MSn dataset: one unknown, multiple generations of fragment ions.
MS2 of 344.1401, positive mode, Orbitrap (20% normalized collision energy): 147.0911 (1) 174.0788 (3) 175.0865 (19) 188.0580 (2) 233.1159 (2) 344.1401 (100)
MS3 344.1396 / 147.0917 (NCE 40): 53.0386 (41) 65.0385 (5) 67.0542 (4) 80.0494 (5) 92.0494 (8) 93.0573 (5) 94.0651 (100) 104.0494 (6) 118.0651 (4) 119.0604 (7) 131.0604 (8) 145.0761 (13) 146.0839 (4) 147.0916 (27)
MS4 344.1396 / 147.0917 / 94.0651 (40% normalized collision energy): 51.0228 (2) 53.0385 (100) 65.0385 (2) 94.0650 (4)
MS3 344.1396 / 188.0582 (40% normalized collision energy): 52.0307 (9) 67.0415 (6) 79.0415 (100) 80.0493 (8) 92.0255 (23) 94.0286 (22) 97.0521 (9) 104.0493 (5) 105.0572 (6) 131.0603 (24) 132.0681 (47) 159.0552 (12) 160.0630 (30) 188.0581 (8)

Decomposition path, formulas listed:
C18H19FN3O3+, minus C9H8FNO3 gives C9H11N2+, minus C3H3N gives C6H8N+
C18H19FN3O3+, minus C8H11FNO gives C10H8N2O2+
{"adduct": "[M+H]+", "formula": "C18H18FN3O3", "smiles": "Cn1cc(-c2ccco2)nc1CCNC(=O)COc1ccc(F)cc1"}
